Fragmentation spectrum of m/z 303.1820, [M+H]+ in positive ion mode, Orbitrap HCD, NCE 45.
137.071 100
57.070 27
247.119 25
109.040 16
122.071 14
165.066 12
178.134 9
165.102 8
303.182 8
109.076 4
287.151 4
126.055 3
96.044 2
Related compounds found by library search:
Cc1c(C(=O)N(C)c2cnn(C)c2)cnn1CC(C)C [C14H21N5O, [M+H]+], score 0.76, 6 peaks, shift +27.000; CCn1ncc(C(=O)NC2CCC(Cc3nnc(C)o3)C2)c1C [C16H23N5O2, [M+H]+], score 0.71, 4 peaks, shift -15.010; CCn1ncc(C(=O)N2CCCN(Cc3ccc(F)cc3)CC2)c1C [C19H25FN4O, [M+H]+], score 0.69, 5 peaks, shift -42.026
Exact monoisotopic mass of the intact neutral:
302.1743
Candidate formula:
C16H22N4O2
Losses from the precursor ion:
C4H8 (butene) to 247.119
What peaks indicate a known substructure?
57.070 = butyl cation
In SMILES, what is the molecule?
c1cc(OC)ncc1N(C)C(=O)c1cc(C(C)(C)C)nn1C
